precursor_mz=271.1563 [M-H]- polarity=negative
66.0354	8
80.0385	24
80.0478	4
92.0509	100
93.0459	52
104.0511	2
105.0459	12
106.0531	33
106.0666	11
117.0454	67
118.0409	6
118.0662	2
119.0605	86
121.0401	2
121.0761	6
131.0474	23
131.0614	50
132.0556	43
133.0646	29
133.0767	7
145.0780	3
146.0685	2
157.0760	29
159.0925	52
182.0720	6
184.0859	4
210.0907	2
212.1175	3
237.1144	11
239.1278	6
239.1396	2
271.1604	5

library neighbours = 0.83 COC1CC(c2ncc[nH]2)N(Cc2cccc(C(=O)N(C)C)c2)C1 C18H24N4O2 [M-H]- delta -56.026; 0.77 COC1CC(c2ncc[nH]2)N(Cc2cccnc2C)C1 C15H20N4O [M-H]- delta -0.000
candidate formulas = C15H20N4O (-0.5 ppm), C10H20F4N4 (+4.3 ppm), C12H21FN4O2 (-4.7 ppm), C8H17FN10 (+5.2 ppm); 11 CHNOPSFCl formulas within 10 ppm
formula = C15H20N4O
name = 3-{[(4R)-2-(1H-imidazol-2-yl)-4-methoxypyrrolidin-1-yl]methyl}-5-methylpyridine
smiles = COC1CC(c2ncc[nH]2)N(Cc2cncc(C)c2)C1
instrument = Bruker timsTOF Pro 2
collision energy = 40 eV
ccs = 167.0
